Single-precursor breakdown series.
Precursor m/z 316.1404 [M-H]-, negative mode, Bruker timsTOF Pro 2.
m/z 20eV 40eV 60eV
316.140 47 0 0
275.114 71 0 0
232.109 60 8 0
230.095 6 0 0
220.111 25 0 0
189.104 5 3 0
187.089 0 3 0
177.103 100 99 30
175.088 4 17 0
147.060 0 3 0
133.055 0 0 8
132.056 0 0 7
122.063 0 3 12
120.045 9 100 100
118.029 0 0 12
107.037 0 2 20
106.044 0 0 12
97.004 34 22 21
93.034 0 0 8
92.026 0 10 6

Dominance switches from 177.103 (C10H13N2O-) to 120.045 (C7H6NO-) across the collision energy range.
1. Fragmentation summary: 275.114 C13H15N4O3-; 232.109 C12H14N3O2-; 220.111 C11H14N3O2-; 177.103 C10H13N2O-; 175.088 C10H11N2O-; 122.063 C7H8NO-; 120.045 C7H6NO-; 118.029 C7H4NO-
2. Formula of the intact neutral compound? C15H19N5O3
3. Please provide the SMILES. O=C(NCc1nc(C)no1)N1CCN(c2cccc(O)c2)CC1
